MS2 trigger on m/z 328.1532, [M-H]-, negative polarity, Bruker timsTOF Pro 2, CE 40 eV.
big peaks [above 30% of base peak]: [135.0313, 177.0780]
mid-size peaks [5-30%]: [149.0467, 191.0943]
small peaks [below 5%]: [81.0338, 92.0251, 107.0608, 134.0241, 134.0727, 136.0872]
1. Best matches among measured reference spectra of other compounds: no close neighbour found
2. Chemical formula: C15H19N7O2
3. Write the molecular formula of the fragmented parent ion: C15H18N7O2-
4. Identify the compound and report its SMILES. c1(NC(=O)Cn2cnc3c(cnn3C(C)C)c2=O)cc(C)nn1C
